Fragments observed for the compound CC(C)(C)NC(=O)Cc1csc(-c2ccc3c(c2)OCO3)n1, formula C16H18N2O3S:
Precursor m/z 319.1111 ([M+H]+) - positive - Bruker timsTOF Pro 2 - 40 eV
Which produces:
Ion m/z | 148.0401 | 218.0277 | 246.0232
I(rel) | 8 | 100 | 11
Ion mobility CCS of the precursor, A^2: 178.2
